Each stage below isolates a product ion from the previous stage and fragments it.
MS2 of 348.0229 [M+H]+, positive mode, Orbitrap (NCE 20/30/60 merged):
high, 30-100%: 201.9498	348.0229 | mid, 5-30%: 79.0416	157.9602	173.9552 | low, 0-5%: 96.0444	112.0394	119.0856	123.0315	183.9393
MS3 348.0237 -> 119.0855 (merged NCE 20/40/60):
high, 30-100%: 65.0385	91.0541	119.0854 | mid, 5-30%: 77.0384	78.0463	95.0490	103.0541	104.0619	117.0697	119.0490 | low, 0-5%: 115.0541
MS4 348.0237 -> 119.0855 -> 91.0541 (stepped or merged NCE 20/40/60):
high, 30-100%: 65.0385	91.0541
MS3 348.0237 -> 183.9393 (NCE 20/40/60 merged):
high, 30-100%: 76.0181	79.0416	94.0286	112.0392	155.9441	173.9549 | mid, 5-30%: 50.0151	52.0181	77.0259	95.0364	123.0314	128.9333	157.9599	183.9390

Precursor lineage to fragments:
C16H15BrNO3+ -(C7H4BrNO3)-> C9H11+ -(C2H4)-> C7H7+
C16H15BrNO3+ -(C10H12O2)-> C6H3BrNO+
Q: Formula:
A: C16H14BrNO3
Q: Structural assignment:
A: Cc1ccc(C(=O)C(C)OC(=O)c2ccc(Br)cn2)cc1
